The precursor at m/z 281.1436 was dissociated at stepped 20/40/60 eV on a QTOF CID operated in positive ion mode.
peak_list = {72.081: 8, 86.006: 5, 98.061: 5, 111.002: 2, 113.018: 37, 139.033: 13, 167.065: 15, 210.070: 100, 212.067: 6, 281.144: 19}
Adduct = [M+H]+
Formula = C13H20N4OS
Name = 3-cyclopropyl-3-methyl-1-[1-(1,3-thiazol-2-yl)piperidin-4-yl]urea
Smiles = CN(C(=O)NC1CCN(c2nccs2)CC1)C1CC1
